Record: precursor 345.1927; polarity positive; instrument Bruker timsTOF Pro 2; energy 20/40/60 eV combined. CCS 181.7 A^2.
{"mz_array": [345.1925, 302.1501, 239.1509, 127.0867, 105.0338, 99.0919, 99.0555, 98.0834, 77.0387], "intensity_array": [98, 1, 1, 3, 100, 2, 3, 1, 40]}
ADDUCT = [M+H]+
NEUTRAL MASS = 344.1848
FORMULA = C18H24N4O3
DIAGNOSTIC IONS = 105.0338 = benzoyl, 77.0387 = phenyl
SMILES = O=C(C(=O)N1CCN(C(=O)c2ccccc2)CC1)N1CCCNCC1
